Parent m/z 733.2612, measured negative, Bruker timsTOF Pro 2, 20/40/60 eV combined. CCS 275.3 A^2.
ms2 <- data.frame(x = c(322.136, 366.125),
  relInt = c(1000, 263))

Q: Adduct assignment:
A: [2M-H]-
Q: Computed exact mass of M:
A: 367.1332
Q: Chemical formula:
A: C20H18FN3O3
Q: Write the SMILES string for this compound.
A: O=C(c1cc(F)cc2[nH]cnc12)N1CCC(C(=O)O)(c2ccccc2)CC1
Q: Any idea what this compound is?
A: 1-(6-fluoro-1H-1,3-benzodiazole-4-carbonyl)-4-phenylpiperidine-4-carboxylic acid
